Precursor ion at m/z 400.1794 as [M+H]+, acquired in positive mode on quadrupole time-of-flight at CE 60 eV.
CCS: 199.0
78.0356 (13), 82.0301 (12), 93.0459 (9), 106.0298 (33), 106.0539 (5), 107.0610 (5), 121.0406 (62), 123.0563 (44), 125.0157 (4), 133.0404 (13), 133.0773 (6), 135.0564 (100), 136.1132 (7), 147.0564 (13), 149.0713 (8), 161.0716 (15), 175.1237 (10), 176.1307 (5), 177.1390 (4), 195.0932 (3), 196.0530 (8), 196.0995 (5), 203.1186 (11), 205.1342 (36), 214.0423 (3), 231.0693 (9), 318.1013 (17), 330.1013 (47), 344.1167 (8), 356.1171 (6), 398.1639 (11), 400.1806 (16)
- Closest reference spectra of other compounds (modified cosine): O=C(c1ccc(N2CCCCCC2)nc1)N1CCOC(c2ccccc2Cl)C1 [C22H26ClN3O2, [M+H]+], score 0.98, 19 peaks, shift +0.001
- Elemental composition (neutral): C22H26ClN3O2
- Assigned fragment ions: 330.1013 C17H17ClN3O2+, 318.1013 C16H17ClN3O2+, 205.1342 C12H17N2O+, 161.0716 C9H9N2O+, 133.0404 C7H5N2O+, 106.0298 C6H4NO+, 82.0301 C4H4NO+, 78.0356 C5H4N+
- Proposed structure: O=C(c1ccc(N2CCCCCC2)nc1)N1CCOC(c2ccc(Cl)cc2)C1
